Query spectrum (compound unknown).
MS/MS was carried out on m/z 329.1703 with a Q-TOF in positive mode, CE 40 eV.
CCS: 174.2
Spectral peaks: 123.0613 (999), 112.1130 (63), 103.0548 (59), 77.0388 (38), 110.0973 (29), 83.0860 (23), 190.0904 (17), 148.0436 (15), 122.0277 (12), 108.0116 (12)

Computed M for [M+H]+: 329.1703 - 1.0073 = 328.1630
41 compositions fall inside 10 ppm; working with C16H25FN2O2S (+2.9 ppm; RDBE 5).
Breaking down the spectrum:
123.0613 C8H8F+, loss of C8H18N2O2S
112.1130 C7H14N+, loss of C9H12FNO2S
77.0388 C6H5+, loss of C10H21FN2O2S; phenyl
We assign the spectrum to 3-ethyl-N-[(3-fluoro-4-methylphenyl)methyl]-1-methanesulfonylpiperidin-4-amine, formula C16H25FN2O2S, SMILES CCC1CN(S(C)(=O)=O)CCC1NCc1ccc(C)c(F)c1.
